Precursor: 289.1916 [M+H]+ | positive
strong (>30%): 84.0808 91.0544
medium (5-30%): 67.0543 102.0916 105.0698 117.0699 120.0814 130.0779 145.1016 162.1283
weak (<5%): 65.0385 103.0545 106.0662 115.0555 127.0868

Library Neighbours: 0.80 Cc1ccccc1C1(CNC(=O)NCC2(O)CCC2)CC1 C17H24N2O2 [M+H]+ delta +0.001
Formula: C17H24N2O2
Fragments: 91.0544 C7H7+; 84.0808 C5H10N+; 67.0543 C5H7+
Smiles: c1cccc(CC(NC(=O)NCC2(O)CCC2)C2CC2)c1
Instrument: Bruker timsTOF Pro 2
Collision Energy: 40 eV
Ccs: 167.1
